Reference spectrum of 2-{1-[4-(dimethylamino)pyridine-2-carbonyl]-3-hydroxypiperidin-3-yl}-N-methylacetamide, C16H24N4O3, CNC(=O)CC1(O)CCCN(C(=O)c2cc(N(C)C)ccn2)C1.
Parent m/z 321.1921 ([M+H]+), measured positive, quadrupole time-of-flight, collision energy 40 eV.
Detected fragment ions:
- 94.0655;3
- 96.0815;6
- 106.0530;3
- 121.0766;100
- 137.1083;2
- 138.0917;3
- 139.0872;5
- 149.0714;8
- 167.0820;4
- 178.0981;7
- 244.1452;4
- 248.1395;13
- 272.1399;4
- 285.1714;3
- 303.1826;5
